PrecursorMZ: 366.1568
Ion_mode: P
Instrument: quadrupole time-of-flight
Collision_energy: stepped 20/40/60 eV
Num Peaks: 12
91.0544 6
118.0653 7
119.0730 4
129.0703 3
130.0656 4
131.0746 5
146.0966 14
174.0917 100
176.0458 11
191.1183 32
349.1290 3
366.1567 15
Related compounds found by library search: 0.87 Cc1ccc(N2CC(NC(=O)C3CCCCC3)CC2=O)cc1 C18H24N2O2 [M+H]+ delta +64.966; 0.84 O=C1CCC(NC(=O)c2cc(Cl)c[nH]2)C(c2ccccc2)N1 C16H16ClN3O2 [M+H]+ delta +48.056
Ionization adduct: [M+H]+
Formula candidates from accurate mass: C19H19N5O3 (+2.0 ppm), C11H20F5N5O3 (+2.4 ppm), C17H21F2N5S (+2.6 ppm), C17H18F3N5O (+8.7 ppm); 73 CHNOPSFCl formulas within 10 ppm
Formula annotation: C19H19N5O3
Is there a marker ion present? 91.0544 = benzyl/tropylium
Calculate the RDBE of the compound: 13
Deduced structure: Cn1ncc2c(O)c(C(=O)NCc3cccc(N4CCCC4=O)c3)cnc21
